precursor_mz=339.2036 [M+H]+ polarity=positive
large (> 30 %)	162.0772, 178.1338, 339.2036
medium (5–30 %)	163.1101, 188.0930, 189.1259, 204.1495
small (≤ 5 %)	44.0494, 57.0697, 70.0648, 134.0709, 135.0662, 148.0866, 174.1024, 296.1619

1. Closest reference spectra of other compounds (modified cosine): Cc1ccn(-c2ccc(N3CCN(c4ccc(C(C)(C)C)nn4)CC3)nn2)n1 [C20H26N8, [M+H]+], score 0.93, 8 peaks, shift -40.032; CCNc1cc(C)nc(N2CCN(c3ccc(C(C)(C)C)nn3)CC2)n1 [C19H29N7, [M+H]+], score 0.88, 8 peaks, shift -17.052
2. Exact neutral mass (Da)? 338.1967
3. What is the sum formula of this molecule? C17H22N8
4. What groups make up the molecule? piperazine; pyrazole; pyrimidine
5. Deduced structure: CC(C)(C)c1ccc(N2CCN(c3ncnc4[nH]ncc34)CC2)nn1
6. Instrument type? Orbitrap ID-X
7. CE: stepped or merged NCE 20/45/60
